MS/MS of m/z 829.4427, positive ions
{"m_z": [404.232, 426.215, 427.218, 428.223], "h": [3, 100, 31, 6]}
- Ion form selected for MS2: [2M+Na]+
- Assigned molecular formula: C25H29N3O2
- Annotated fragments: 426.215 C25H29N3NaO2+
- Which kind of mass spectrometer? Bruker timsTOF Pro 2
- Which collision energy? 20 eV
- Collision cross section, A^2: 285.0
